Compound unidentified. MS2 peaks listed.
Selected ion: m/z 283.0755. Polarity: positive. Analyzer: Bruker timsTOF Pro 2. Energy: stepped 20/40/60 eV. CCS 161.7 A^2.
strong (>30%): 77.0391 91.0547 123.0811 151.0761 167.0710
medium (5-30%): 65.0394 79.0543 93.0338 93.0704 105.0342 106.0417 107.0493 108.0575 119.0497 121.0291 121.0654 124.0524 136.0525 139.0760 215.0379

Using [M+H]+, the arithmetic 283.0755 - 1.0073 gives 282.0682 Da for M.
We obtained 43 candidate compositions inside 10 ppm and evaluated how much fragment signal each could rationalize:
C11H12FN4O2P +0.1 ppm, 100%
C10H8F2N6O2 +1.9 ppm, 100%
C12H14N2O4S +2.8 ppm, 100%
Tied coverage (C12H14N2O4S / C10H8F2N6O2). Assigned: C12H14N2O4S | +2.8 ppm | RDBE 7
With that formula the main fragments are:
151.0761 C9H11O2+, loss of C3H4N2O2S
123.0811 C8H11O+, loss of C4H4N2O3S
121.0654 C8H9O+, loss of C4H6N2O3S
91.0547 C7H7+, loss of C5H8N2O4S
77.0391 C6H5+, loss of C6H10N2O4S; phenyl
Substructures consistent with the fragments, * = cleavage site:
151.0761 *c1cc(OC)c(C)cc1OC
Compound: COc1cc(S(=O)(=O)n2ccnc2)c(OC)cc1C; Formula: C12H14N2O4S
